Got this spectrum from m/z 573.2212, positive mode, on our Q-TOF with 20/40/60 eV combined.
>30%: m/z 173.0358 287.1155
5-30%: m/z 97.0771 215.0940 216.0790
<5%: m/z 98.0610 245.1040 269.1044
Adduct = [2M+H]+
Formula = C14H14N4O3
Precursor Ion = C28H29N8O6+
Smiles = O=C1CCN(C(=O)c2ccc(-c3ncon3)cc2)CCN1
Name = 1-[4-(1,2,4-oxadiazol-3-yl)benzoyl]-1,4-diazepan-5-one
